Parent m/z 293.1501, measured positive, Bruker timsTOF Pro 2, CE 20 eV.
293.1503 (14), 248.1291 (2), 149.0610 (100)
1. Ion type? [M+H]+
2. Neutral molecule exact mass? 292.1423
3. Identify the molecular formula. C15H20N2O4
4. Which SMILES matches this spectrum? CC1OCCN(Cc2cccc3c2OCCO3)C1C(N)=O
